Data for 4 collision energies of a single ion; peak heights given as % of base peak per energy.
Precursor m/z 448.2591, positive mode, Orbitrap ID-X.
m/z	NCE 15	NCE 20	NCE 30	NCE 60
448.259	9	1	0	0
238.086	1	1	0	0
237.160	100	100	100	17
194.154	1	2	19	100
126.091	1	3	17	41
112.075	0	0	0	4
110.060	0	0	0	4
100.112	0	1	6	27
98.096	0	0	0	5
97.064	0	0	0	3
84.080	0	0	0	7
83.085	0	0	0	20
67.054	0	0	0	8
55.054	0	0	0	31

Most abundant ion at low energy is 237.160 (C13H21N2O2+); at high energy it is 194.154 (C12H20NO+).
adduct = [M+H]+
formula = C27H33N3O3
smiles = CC1CCN(C(=O)C2CCN(C(=O)Nc3cccc(-c4ccc5c(c4)CCO5)c3)CC2)CC1
